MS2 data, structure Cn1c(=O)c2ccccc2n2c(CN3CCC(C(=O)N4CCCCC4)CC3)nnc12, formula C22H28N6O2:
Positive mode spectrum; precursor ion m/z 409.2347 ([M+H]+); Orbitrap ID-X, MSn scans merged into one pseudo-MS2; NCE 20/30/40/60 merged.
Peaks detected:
peak_list <- data.frame(moz = c(42.0339, 58.0651, 69.0698, 70.0651, 84.0807, 86.0964, 96.0808, 98.0964, 112.0757, 124.0757, 126.0913, 138.1277, 140.1071, 166.1227, 209.1649, 409.2345),
  ab = c(3, 2, 11, 12, 4, 3, 9, 35, 7, 4, 14, 2, 3, 15, 100, 5),
  ann = c("C2H4N+", "C3H8N+", "C5H9+", "C4H8N+", "C5H10N+", "C5H12N+", "C6H10N+", "C6H12N+", "C6H10NO+", "C7H10NO+", "C7H12NO+", "C9H16N+", "C8H14NO+", "C10H16NO+", "C12H21N2O+", "C22H29N6O2+"))
